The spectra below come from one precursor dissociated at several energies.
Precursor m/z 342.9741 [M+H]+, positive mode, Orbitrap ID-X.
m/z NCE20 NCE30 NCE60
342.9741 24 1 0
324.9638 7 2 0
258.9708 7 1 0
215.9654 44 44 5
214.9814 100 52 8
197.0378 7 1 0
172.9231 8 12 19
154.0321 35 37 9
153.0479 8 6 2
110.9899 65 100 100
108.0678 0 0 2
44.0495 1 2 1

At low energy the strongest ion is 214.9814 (C7H8BrN2O+), but at high energy 110.9899 (C5H3OS+) outgrows it.
Top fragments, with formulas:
215.9654 C7H7BrNO2+, 214.9814 C7H8BrN2O+, 172.9231 C5H2BrO2+, 154.0321 C7H8NOS+, 110.9899 C5H3OS+
Predicted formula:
C12H11BrN2O3S
Molecular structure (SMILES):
O=C(NCCNC(=O)c1cccs1)c1ccc(Br)o1
